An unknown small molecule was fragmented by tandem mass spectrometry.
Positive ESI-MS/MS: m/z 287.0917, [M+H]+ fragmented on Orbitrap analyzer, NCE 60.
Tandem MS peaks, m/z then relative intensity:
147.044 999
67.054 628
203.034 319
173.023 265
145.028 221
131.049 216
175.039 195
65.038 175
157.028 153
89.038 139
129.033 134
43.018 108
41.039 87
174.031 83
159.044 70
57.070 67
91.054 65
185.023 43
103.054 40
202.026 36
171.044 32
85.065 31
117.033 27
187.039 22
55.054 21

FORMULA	C16H14O5
SMILES	CC1(C)OC1COc1c2occc2cc2ccc(=O)oc12
NAME	Heraclenin
